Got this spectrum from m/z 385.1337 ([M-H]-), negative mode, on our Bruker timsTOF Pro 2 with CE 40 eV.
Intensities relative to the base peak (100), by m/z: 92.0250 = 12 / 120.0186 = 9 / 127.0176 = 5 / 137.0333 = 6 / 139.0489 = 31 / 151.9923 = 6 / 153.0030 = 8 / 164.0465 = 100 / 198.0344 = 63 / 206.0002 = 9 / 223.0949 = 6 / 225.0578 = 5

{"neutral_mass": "386.1413", "precursor_ion": "C19H21N4O3S-", "fragments": "198.0344 C7H8N3O2S-, 164.0465 C7H6N3O2-, 151.9923 C5H2N3OS-, 120.0186 C5H2N3O-, 92.0250 C4H2N3-", "formula": "C19H22N4O3S", "rdbe": "11", "groups": "ester; amide; aniline nitrogen; thioether; benzene ring; pyrimidine", "smiles": "CCOC(=O)c1cnc(SC(C)C(=O)N2CCc3ccccc3C2)nc1N"}
